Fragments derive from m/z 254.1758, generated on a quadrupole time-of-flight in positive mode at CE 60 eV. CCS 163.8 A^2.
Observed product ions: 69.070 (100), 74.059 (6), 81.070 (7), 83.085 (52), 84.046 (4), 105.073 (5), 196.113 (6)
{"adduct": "[M+H]+", "neutral_mass": "253.1678", "formula": "C14H23NO3", "smiles": "CC1CC(C(=O)NC2CCOC2=O)CC(C)(C)C1", "name": "3,3,5-trimethyl-N-[(3S)-2-oxooxolan-3-yl]cyclohexane-1-carboxamide"}
